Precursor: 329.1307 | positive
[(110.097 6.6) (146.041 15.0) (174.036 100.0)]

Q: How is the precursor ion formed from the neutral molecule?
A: [M+H]+
Q: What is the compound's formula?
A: C18H17FN2O3
Q: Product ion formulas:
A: 174.036 C10H5FNO+; 146.041 C9H5FN+; 110.097 C7H12N+
Q: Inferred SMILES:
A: O=C(O)C1C2CCCC2CN1C(=O)c1cc(F)cc2cccnc12
Q: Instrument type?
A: Bruker timsTOF Pro 2
Q: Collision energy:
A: 40 eV
Q: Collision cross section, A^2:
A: 170.3
